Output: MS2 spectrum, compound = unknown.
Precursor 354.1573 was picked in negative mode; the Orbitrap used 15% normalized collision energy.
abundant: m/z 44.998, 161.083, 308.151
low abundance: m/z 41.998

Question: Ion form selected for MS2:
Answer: [M+HCOO]-
Question: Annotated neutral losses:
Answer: CH2O2 (formic acid from the adduct) to 308.151
Question: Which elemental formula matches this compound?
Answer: C17H19N5O
Question: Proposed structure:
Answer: CCc1nc2c(NC(=O)NCCc3ccccc3)cccn2n1
Question: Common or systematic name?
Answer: 3-{2-ETHYL-[1,2,4]TRIAZOLO[1,5-A]PYRIDIN-8-YL}-1-(2-PHENYLETHYL)UREA
